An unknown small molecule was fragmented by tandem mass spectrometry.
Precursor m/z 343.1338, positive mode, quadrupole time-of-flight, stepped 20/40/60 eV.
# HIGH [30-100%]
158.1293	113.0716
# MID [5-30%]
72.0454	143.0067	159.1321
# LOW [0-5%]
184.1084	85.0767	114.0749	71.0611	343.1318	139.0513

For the [M+H]+ case the neutral comes to 343.1338 - 1.0073 = 342.1265 Da.
Entry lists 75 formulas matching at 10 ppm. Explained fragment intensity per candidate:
C10H17F3N6O4 +0.5 ppm, 95%
C15H20ClFN4O2 +1.9 ppm, 95%
C11H22N2O10 -2.7 ppm, 95%
Explained-intensity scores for C15H20ClFN4O2 and C11H22N2O10 are indistinguishable; the molecular formula is C15H20ClFN4O2 (+1.9 ppm, RDBE 7).
Subformula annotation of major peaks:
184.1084 C8H14N3O2+, loss of C7H7ClFN
158.1293 C7H16N3O+, loss of C8H5ClFNO
143.0067 C7H5ClF+, loss of C8H16N4O2
113.0716 C5H9N2O+, loss of C10H12ClFN2O
72.0454 C3H6NO+, loss of C12H15ClFN3O
Cleavage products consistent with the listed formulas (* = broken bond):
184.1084 *C(=O)N1CCN(C(=O)N(C)C)CC1
158.1293 *N1CCN(C(=O)N(C)C)CC1
143.0067 *Cc1ccc(Cl)cc1F
72.0454 *C(=O)N(C)C
The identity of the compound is CN(C)C(=O)N1CCN(C(=O)NCc2ccc(Cl)cc2F)CC1, formula C15H20ClFN4O2.
